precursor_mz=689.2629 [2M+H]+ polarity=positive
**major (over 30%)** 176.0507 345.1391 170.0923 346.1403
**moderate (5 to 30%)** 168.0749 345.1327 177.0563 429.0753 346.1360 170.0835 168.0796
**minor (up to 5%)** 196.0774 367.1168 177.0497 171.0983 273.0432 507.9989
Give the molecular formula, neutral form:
C17H17FN4O3
What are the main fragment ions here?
176.0507 C10H7FNO+; 170.0923 C7H12N3O2+; 168.0749 C7H10N3O2+
Structural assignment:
Cc1nnc(C2CN(C(=O)c3cc4c(C)cc(F)cc4[nH]3)CCO2)o1
So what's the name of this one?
6-fluoro-4-methyl-2-[2-(5-methyl-1,3,4-oxadiazol-2-yl)morpholine-4-carbonyl]-1H-indole
Instrument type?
Bruker timsTOF Pro 2
CE:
20/40/60 eV combined
Collision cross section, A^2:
234.7
